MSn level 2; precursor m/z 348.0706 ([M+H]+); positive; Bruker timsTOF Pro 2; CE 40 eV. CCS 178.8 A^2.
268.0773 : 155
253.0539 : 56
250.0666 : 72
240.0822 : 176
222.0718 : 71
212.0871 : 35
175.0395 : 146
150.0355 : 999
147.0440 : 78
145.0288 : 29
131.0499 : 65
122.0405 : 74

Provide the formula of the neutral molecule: C17H14FNO4S. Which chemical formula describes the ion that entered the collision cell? C17H15FNO4S+. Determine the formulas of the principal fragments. 268.0773 C16H11FNO2+; 250.0666 C16H9FNO+; 240.0822 C15H11FNO+; 147.0440 C9H7O2+; 122.0405 C7H5FN+. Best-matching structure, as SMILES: CS(=O)(=O)Cc1c(C(=O)Nc2cccc(F)c2)oc2ccccc12.
